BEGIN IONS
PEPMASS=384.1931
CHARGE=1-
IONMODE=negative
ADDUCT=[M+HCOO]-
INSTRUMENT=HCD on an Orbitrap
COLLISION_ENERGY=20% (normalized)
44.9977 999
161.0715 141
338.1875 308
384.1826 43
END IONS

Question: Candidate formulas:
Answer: C20H25N3O2 (+0.6 ppm), C13H25N9S (-1.4 ppm), C15H28F3N3S (-2.1 ppm), C17H26FN3O3 (-2.7 ppm); 15 CHNOPSFCl formulas within 5 ppm
Question: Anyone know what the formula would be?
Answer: C20H25N3O2
Question: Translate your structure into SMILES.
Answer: C1Cc2ccc(NC(=O)NC3CC4CC3C3CCCC43)cc2C(=O)N1
